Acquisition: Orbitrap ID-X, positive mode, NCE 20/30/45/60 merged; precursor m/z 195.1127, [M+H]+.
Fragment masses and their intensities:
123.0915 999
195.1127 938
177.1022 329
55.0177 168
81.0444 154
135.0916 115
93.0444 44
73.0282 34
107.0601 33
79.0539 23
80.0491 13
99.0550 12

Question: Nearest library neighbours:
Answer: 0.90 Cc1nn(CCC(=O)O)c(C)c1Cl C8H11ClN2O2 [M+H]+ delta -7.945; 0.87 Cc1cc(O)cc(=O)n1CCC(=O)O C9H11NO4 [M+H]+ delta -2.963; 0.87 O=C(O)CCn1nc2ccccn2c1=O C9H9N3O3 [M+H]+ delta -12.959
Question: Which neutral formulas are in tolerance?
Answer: C10H14N2O2 (-0.5 ppm), C5H15ClN6 (+3.9 ppm)
Question: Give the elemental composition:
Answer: C10H14N2O2
Question: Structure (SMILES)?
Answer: c1nn(CCC(=O)O)c2c1CCCC2
Question: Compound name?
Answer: 3-(4,5,6,7-tetrahydro-1H-indazol-1-yl)propanoic acid
